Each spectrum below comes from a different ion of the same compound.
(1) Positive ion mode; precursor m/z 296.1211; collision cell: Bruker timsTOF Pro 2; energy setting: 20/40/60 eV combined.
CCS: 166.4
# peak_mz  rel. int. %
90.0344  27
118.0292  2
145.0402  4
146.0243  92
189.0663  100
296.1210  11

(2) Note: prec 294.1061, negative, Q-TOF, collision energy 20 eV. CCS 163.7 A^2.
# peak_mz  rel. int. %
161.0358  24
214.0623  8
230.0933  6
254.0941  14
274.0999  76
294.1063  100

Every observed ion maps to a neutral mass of 295.1138 from 296.1211 as [M+H]+; 295.1134 from 294.1061 as [M-H]-.
1. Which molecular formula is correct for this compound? C14H15F2N3O2
2. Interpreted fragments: from the [M+H]+ precursor, 189.0663 C10H9N2O2+
3. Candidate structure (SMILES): c12ccccc1c(=O)n(CCO)c(NC1CC(F)(F)C1)n2
